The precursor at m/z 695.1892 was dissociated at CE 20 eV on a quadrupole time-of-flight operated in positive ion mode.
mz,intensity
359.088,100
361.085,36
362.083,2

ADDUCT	[2M+Na]+
FORMULA	C15H17ClN4O3
RDBE	9
